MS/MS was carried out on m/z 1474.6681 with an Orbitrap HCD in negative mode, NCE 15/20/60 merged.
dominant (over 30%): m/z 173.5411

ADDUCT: [M+HCOO]-
FORMULA: C70H92ClN17O14
